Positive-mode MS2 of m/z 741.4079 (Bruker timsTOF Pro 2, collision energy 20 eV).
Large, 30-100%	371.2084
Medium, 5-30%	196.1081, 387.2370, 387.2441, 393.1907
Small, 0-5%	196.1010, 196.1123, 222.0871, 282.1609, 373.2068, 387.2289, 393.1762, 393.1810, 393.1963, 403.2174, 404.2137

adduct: [2M+H]+
neutral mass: 370.2005
formula: C20H26N4O3
fragments: 371.2084 C20H27N4O3+, 196.1081 C9H14N3O2+
smiles: CCc1ccc(CC)c(NC(=O)C2OCC(=O)N(C)C2c2cnn(C)c2)c1
